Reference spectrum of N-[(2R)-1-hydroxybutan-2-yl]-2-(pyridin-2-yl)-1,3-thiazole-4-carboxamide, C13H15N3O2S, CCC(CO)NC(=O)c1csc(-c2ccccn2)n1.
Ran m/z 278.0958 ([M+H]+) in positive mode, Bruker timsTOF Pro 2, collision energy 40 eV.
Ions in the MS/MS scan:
78.0352 (0.08) C5H4N+
122.0068 (0.06)
134.0065 (0.04)
161.0176 (0.88) C8H5N2S+
188.0289 (0.18) C9H6N3S+
189.0128 (1.00) C9H5N2OS+
207.0227 (0.02)
